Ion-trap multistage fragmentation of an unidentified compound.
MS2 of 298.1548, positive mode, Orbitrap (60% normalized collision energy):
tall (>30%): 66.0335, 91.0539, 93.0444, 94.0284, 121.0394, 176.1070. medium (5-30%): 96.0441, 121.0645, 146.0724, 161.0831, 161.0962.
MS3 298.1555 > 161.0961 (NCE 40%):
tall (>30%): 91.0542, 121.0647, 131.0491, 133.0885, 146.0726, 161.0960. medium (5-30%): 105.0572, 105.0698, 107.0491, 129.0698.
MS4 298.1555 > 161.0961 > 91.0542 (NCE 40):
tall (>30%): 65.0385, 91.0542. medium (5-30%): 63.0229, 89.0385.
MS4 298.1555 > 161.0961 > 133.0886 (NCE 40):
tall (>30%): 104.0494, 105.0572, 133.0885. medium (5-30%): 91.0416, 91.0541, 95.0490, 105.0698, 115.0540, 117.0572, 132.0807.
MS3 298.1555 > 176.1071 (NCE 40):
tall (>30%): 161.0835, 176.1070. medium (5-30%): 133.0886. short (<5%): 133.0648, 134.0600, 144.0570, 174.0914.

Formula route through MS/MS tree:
C17H20N3O2+ -(C6H7N3O)-> C11H13O+ -(C4H6O)-> C7H7+
C17H20N3O2+ -(C6H6N2O)-> C11H14NO+
{"adduct": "[M+H]+", "formula": "C17H19N3O2", "smiles": "C1CCC(c2ccc(OC)cc2)N1C(=O)c1cncnc1C"}
